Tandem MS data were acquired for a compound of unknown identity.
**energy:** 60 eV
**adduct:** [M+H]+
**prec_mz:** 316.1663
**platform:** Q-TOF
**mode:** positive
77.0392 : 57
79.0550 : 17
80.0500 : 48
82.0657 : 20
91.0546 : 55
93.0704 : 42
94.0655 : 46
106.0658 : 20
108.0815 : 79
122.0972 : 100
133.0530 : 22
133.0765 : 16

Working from [M+H]+: M = 316.1663 - 1.0073 = 315.1590 Da.
Accurate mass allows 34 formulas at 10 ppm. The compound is C17H21N3O3 (+2.3 ppm, 9 rings plus double bonds).
Peak-by-peak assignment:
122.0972 C8H12N+, loss of C9H10N2O3
108.0815 C7H10N+, loss of C10H12N2O3
94.0655 C6H8N+, loss of C11H14N2O3
93.0704 C7H9+, loss of C10H13N3O3
91.0546 C7H7+, loss of C10H15N3O3
80.0500 C5H6N+, loss of C12H16N2O3
77.0392 C6H5+, loss of C11H17N3O3; phenyl
Spectrum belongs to 4-[2-(3-cyclopropyl-3-hydroxypyrrolidin-1-yl)acetyl]-1,2,3,4-tetrahydroquinoxalin-2-one (C17H21N3O3); structure given as O=C1CN(C(=O)CN2CCC(O)(C3CC3)C2)c2ccccc2N1.
